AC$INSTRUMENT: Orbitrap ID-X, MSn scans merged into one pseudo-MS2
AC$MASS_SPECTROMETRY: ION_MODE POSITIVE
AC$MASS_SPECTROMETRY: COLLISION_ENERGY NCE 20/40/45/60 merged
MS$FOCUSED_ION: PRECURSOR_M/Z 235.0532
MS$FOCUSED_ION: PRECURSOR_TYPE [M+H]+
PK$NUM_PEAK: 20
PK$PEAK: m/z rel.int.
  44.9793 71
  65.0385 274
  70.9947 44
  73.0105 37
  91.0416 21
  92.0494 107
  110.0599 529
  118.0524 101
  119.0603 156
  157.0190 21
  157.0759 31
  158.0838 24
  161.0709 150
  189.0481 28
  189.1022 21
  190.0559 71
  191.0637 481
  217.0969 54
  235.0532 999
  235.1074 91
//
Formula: C11H10N2O2S
Groups: carboxylic acid, pyridine, thiazole
Smiles: c1(C)nc(Cc2ccccn2)sc1C(=O)O
Name: 4-methyl-2-(pyridin-2-ylmethyl)-1,3-thiazole-5-carboxylic acid
